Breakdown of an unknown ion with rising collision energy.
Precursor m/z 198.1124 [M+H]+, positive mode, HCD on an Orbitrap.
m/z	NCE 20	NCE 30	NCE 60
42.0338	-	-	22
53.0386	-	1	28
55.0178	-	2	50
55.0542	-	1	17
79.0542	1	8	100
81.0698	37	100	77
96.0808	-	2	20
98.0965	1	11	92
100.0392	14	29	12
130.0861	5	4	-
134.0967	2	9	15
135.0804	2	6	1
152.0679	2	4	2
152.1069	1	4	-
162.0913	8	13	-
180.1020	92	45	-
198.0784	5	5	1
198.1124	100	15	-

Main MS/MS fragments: 180.1020 C10H14NO2+; 162.0913 C10H12NO+; 134.0967 C9H12N+; 98.0965 C6H12N+; 96.0808 C6H10N+; 55.0542 C4H7+; 55.0178 C3H3O+; 42.0338 C2H4N+. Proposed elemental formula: C10H15NO3. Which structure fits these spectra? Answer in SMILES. CC(C)(C)c1cnc(CCC(=O)O)o1.
